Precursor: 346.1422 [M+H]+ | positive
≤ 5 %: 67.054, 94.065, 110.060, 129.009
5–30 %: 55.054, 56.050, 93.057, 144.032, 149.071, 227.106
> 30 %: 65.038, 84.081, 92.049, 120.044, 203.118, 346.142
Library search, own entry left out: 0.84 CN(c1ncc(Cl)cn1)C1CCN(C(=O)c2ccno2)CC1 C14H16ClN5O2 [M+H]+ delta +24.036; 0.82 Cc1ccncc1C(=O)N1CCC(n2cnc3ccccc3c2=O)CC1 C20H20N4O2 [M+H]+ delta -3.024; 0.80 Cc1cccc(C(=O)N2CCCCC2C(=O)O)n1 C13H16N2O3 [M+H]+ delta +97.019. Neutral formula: C17H20ClN5O. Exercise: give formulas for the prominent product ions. 203.118 C12H15N2O+; 120.044 C7H6NO+; 65.038 C5H5+. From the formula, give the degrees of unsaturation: 10. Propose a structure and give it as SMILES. c1(N(C)C2CCN(C(=O)Cc3cccnc3)CC2)ncc(Cl)cn1. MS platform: Orbitrap ID-X, MSn scans merged into one pseudo-MS2. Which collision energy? merged NCE 20/30/40/60.
